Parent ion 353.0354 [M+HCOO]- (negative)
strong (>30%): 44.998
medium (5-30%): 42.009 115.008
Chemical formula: C8H8N10S2
Parent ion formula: C9H9N10O2S2-
Which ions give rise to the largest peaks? 115.008 C2H3N4S-
Identify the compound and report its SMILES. Cn1nnnc1Sc1ccc(Sc2nnnn2C)nn1
Instrument: Orbitrap ID-X
CE: NCE 60%
